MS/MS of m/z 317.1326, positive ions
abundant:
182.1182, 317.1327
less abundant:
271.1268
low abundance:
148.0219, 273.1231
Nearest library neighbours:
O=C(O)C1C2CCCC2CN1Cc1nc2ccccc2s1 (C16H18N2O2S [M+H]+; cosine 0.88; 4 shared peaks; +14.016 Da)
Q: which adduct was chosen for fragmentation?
[M+H]+
Anyone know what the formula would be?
C17H20N2O2S
For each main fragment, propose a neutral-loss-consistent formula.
271.1268 C16H19N2S+; 182.1182 C10H16NO2+
Which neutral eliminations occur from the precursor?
CH2O2 (formic acid (or H2O + CO)) to 271.1268
What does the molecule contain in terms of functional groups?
carboxylic acid; tertiary amine; benzene ring; pyrrolidine; thiazole
Inferred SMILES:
O=C(O)C1CC2CCCCC2N1Cc1nc2ccccc2s1
Instrument:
Bruker timsTOF Pro 2
CE:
20 eV
CCS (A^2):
170.4
